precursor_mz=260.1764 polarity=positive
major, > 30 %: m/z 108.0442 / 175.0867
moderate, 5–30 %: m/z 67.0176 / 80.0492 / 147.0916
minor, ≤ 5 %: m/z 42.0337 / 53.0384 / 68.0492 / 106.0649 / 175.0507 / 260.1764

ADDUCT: [M+H]+
FORMULA: C15H21N3O
FRAGMENTS: 175.0867 C10H11N2O+, 147.0916 C9H11N2+, 80.0492 C5H6N+, 67.0176 C4H3O+
SMILES: Cc1nc(C2CC2)nc(C)c1C(=O)NCC1CCC1
INSTRUMENT: Orbitrap ID-X
COLLISION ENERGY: NCE 45
